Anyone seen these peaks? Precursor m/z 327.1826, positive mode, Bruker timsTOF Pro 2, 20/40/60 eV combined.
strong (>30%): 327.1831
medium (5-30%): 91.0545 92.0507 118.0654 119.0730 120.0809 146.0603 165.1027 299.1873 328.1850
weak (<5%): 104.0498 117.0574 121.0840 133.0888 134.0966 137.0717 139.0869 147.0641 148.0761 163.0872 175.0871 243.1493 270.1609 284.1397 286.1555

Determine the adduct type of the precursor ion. [M+H]+. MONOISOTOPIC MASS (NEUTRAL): 326.1743. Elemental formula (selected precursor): C18H23N4O2+. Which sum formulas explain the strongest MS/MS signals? 299.1873 C17H23N4O+, 165.1027 C9H13N2O+, 148.0761 C9H10NO+, 146.0603 C9H8NO+, 120.0809 C8H10N+, 119.0730 C8H9N+, 118.0654 C8H8N+, 92.0507 C6H6N+. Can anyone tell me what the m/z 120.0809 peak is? C8H10N+. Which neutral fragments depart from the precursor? CO (carbon monoxide) to 299.1873. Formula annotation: C18H22N4O2. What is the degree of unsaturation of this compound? 10. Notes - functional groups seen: amide; pyridine; piperidine. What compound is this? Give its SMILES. Cc1nnc(C2CCCN(C(=O)c3ccnc(C4CC4)c3)C2C)o1.
